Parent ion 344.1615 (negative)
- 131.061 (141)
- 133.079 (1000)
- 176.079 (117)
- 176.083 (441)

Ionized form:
[M-H]-
Monoisotopic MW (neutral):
345.1689
Formula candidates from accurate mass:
C18H23N3O4 (-0.2 ppm), C14H30F2NO2PS (-4.4 ppm), C12H28ClN3O6 (+6.1 ppm), C15H27N3O4S (-10.0 ppm); 48 CHNOPSFCl formulas within 10 ppm
What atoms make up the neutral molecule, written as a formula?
C18H23N3O4
MS2 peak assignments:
176.083 C9H10N3O-, 133.079 C8H9N2-, 131.061 C8H7N2-
Sum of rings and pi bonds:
9
Proposed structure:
NC(=O)N1CCc2ccc(NC(=O)C3(C(=O)O)CCCCCC3)cc21
Chemical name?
1-[(1-carbamoyl-2,3-dihydro-1H-indol-6-yl)carbamoyl]cycloheptane-1-carboxylic acid
MS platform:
Bruker timsTOF Pro 2
Energy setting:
stepped 20/40/60 eV
CCS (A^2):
262.3
